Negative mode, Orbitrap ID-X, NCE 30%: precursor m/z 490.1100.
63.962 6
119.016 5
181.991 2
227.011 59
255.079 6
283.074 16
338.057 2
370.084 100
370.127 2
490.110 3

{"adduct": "[M-H]-", "neutral_mass": "491.1185", "candidate_formulas": "C22H22FN3O7S (+2.1 ppm), C22H25N3O6S2 (-2.4 ppm), C19H27Cl2F4N3OS (-3.1 ppm); 194 CHNOPSFCl formulas within 5 ppm", "formula": "C22H25N3O6S2", "precursor_ion": "C22H24N3O6S2-", "smiles": "C(CNS(=O)(=O)c1cc(N2C(=O)C(C)(C)CS2(=O)=O)ccc1OC)c1c[nH]c2ccccc12"}
